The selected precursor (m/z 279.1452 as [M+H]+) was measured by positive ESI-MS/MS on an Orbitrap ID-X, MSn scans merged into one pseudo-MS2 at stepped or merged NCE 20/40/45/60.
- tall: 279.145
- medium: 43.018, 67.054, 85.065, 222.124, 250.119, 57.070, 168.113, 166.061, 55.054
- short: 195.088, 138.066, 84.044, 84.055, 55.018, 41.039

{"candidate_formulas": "C13H18N4O3 (+0.1 ppm), C13H26O2S2 (+1.8 ppm), C10H19FN4O4 (-4.0 ppm), C12H22O7 (+4.9 ppm); 7 CHNOPSFCl formulas within 5 ppm", "formula": "C13H18N4O3", "fragments": "250.119 C12H16N3O3+; 222.124 C11H16N3O2+; 85.065 C5H9O+; 67.054 C5H7+; 43.018 C2H3O+", "diagnostic_ions": "57.070 = butyl cation", "smiles": "O=C1CC(C(=O)Nc2cnn(CC3CCCO3)c2)CN1"}
